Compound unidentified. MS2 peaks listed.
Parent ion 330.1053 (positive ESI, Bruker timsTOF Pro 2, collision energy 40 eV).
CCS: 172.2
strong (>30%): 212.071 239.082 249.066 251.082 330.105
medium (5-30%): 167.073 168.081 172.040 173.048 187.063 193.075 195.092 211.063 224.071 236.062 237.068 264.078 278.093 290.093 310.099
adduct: [M+H]+
neutral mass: 329.0976
precursor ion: C17H14F2N3O2+
fragments: 310.099 C17H13FN3O2+; 290.093 C17H12N3O2+; 278.093 C16H12N3O2+; 264.078 C15H10N3O2+; 249.066 C15H9N2O2+; 173.048 C10H7NO2+; 172.040 C10H6NO2+
neutral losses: FH (hydrogen fluoride) to 310.099
formula: C17H13F2N3O2
rdbe: 12
groups: carboxylic acid, benzene ring, pyridine, pyrazole
smiles: O=C(O)c1ccc2nc(C=Cc3cnn(CC(F)F)c3)ccc2c1
